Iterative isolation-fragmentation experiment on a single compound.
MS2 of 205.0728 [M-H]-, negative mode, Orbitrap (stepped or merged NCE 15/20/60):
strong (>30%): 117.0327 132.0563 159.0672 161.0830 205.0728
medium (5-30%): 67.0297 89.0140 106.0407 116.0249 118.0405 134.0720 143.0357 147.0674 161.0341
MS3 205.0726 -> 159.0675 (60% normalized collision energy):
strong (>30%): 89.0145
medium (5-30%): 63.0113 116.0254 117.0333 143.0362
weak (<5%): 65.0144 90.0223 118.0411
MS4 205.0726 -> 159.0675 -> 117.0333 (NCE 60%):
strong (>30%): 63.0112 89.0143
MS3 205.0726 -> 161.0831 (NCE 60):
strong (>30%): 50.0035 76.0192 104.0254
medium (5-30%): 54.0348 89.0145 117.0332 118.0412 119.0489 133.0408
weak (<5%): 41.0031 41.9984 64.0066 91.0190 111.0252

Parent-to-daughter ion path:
C9H9N4O2- -(CH2O2)-> C8H7N4- -(C2H4N)-> C6H3N3-
C9H9N4O2- -(CO2)-> C8H9N4-
Determine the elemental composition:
C9H10N4O2
Tentative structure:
Cn1cc(-c2ccn(CC(=O)O)n2)cn1
